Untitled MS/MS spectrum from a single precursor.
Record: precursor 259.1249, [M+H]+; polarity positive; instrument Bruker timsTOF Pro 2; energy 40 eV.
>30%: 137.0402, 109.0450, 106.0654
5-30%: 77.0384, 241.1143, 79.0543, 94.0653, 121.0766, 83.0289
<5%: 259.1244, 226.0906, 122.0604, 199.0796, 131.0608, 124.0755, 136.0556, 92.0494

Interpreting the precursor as [M+H]+ gives M = 259.1249 - 1.0073, i.e. 258.1176 Da.
15 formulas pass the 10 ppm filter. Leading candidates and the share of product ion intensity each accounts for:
C12H16F2N2O2 -1.4 ppm, 91%
C15H15FN2O +3.0 ppm, 97%
C13H20FO2P -3.4 ppm, 68%
Consensus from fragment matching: C15H15FN2O (+3.0 ppm error, RDBE 9).
Identify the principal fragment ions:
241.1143 C15H14FN2+, loss of water (H2O)
137.0402 C8H6FO+, loss of C7H10N2
109.0450 C7H6F+, loss of C8H10N2O; fluorobenzyl
106.0654 C7H8N+, loss of C8H8FNO
77.0384 C6H5+, loss of C9H11FN2O; phenyl
Fragment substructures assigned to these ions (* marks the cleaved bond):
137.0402 *C(=O)c1ccc(C)c(F)c1
109.0450 *c1ccc(C)c(F)c1
106.0654 *Cc1ccc(C)nc1
Hence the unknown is Cc1ccc(CNC(=O)c2ccc(C)c(F)c2)cn1, corresponding to C15H15FN2O.
